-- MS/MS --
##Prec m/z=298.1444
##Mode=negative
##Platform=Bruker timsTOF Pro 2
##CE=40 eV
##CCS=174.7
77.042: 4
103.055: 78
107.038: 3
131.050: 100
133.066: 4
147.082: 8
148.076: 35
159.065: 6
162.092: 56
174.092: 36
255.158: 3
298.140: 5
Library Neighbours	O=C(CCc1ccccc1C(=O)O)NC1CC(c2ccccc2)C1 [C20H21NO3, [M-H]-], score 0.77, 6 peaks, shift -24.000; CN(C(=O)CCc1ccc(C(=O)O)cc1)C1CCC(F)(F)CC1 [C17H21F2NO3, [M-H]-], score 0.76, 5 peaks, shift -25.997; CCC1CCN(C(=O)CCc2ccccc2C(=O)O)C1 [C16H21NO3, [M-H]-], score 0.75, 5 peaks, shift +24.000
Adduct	[M-H]-
Neutral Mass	299.1521
Formula	C18H21NO3
Precursor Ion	C18H20NO3-
Smiles	O=C(O)c1ccc(CCC(=O)N2CC3CC=CCC3C2)cc1
Name	4-[3-(2,3,3a,4,7,7a-hexahydro-1H-isoindol-2-yl)-3-oxopropyl]benzoic acid
